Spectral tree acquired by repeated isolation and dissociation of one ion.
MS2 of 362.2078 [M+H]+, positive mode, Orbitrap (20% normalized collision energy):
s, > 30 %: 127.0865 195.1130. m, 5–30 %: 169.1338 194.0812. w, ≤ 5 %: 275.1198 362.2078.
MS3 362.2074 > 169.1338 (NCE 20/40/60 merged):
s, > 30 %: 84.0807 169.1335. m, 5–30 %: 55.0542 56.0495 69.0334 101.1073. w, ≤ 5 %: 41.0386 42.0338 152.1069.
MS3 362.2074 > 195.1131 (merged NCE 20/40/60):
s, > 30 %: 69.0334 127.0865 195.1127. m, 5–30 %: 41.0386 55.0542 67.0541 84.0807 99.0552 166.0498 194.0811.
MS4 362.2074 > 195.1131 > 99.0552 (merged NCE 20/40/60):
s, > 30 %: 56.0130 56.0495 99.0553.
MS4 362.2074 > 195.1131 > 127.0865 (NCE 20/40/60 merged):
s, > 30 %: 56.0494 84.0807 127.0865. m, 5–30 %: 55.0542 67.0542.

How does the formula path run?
C19H28N3O4+ -(C10H11NO3)-> C9H17N2O+
C19H28N3O4+ -(C9H13NO2)-> C10H15N2O2+ -(C6H8O)-> C4H7N2O+
C19H28N3O4+ -(C9H13NO2)-> C10H15N2O2+ -(C4H4O)-> C6H11N2O+
Assigned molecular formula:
C19H27N3O4
Q: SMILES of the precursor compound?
CCOc1cc(NC(=O)N2CCC(NC(=O)C3CC3)CC2)ccc1OC
